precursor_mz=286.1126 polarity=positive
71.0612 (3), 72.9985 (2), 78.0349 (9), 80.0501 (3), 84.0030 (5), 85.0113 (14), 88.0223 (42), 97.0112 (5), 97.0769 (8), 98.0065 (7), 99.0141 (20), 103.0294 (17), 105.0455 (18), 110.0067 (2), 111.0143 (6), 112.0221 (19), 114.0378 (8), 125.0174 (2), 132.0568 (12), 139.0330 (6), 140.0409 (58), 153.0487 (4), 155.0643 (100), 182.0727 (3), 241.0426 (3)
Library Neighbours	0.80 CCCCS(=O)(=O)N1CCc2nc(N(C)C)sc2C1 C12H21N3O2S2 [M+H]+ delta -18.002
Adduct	[M+H]+
Candidate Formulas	C14H15N5S (+1.8 ppm), C9H19NO9 (-2.3 ppm), C12H17FN3O2P (+3.8 ppm), C8H20ClN5O2S (+9.5 ppm); 27 CHNOPSFCl formulas within 10 ppm
Formula	C14H15N5S
Name	2-[2-(dimethylamino)-4H,5H,6H,7H-[1,3]thiazolo[5,4-c]pyridin-5-yl]pyridine-3-carbonitrile
Smiles	CN(C)c1nc2c(s1)CN(c1ncccc1C#N)CC2
Instrument	Bruker timsTOF Pro 2
Collision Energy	60 eV
Ccs	167.8
